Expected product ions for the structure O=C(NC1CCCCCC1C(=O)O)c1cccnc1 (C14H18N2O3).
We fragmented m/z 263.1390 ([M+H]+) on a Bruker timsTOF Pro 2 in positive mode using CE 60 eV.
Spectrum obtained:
mz,intensity,formula
78.0338,100,C5H4N+
80.0495,58,C5H6N+
123.0554,23,C6H7N2O+
106.0289,17,C6H4NO+
105.0451,16,C6H5N2+
149.0348,11,
108.0444,6,C6H6NO+
96.0442,4,C5H6NO+
Collision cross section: 167.5
